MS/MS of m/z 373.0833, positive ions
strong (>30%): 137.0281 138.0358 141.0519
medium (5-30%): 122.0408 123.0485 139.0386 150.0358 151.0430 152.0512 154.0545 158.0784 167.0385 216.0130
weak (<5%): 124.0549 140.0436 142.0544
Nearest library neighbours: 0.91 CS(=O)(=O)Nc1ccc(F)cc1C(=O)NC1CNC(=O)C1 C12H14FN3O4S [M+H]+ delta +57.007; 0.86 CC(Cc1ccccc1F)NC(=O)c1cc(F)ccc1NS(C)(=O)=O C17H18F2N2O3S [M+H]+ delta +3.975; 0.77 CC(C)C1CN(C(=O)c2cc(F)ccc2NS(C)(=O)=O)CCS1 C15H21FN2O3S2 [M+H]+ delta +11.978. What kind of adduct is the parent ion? [M+H]+. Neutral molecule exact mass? 372.0755. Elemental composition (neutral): C16H15F3N2O3S. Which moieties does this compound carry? amide, aniline nitrogen, sulfonamide, benzene ring, aryl fluoride. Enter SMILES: c1(NS(C)(=O)=O)ccc(F)cc1C(=O)NCCc1cc(F)ccc1F. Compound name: N-[2-(2,5-difluorophenyl)ethyl]-5-fluoro-2-methanesulfonamidobenzamide. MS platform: Bruker timsTOF Pro 2. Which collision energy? 40 eV. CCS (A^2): 177.0.
